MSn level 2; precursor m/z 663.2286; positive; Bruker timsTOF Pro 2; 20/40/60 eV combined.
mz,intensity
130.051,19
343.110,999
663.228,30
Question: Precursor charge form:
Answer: [2M+Na]+
Question: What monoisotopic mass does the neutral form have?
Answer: 320.1195
Question: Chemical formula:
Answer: C16H20N2O3S
Question: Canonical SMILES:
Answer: COc1ccc(C(C)C)cc1S(=O)(=O)Nc1ncccc1C
